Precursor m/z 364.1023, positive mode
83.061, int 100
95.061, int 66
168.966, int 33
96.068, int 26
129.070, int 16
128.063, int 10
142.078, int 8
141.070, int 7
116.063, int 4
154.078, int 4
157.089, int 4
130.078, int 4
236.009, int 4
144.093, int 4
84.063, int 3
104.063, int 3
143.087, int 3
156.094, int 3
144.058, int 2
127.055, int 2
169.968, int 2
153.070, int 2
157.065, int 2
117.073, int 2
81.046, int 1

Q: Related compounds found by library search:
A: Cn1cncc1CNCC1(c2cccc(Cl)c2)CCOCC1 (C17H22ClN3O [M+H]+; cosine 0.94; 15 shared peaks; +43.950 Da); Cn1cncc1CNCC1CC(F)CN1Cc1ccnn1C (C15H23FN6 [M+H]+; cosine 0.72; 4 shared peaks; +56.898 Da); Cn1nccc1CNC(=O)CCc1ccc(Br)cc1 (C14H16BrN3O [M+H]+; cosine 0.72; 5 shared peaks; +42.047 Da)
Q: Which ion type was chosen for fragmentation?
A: [M+H]+
Q: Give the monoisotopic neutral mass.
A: 363.0946
Q: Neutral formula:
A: C17H22BrN3O
Q: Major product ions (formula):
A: 168.966 C7H6Br+, 142.078 C11H10+, 129.070 C10H9+, 95.061 C5H7N2+, 83.061 C4H7N2+
Q: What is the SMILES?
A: Cn1cncc1CNCC1(c2cccc(Br)c2)CCOCC1
Q: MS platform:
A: Bruker timsTOF Pro 2
Q: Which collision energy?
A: 60 eV
Q: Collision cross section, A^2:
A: 174.0
